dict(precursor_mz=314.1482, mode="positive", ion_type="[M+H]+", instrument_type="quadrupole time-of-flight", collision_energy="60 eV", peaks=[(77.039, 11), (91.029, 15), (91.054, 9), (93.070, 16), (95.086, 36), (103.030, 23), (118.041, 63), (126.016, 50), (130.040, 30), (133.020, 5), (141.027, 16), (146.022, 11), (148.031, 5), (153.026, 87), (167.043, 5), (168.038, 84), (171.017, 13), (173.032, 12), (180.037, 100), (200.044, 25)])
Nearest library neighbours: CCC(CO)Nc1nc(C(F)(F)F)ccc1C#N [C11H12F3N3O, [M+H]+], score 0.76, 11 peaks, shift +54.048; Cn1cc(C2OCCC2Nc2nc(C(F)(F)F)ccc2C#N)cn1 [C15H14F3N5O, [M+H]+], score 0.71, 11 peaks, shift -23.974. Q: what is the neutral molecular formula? C15H18F3N3O. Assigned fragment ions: 200.044 C8H5F3N3+, 153.026 C7H3F2N2+, 130.040 C7H4N3+, 95.086 C7H11+, 93.070 C7H9+. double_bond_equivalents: 7. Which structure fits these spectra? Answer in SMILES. COC1CCCCCC1Nc1nc(C(F)(F)F)ccc1C#N.
